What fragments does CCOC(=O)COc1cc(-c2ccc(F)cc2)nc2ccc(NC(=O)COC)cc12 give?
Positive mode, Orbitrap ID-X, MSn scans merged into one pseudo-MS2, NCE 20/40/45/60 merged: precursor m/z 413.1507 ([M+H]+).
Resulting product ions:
strong (>30%): 267.0928 [C16H12FN2O+] 239.0741 [C15H10FNO+] 295.0877 [C17H12FN2O2+] 211.0792 [C14H10FN+] 385.1190 [C20H18FN2O5+] 325.0981 [C18H14FN2O3+]
medium (5-30%): 327.1138 [C18H16FN2O3+] 353.1291 [C20H18FN2O3+]
